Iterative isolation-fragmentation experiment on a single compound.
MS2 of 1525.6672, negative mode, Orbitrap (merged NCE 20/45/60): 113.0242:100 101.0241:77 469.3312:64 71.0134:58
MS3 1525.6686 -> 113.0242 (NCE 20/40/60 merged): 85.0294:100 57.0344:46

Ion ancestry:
C70H109O36- -(C65H104O33)-> C5H5O3-
Q: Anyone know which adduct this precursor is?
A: [M-H]-
Q: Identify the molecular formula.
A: C70H110O36
Q: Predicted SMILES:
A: CC1OC(OC2C(O)C(OC(=O)C34CCC(C)(C)CC3C3=CCC5C6(C)CCC(OC7OC(C(=O)O)C(O)C(OC8OCC(O)C(O)C8O)C7OC7OC(CO)C(O)C(O)C7O)C(C)(C=O)C6CCC5(C)C3(C)CC4O)OC(C)C2OC2OC(C)C(OC3OCC(O)C(O)C3O)C(O)C2O)C(O)C(O)C1O
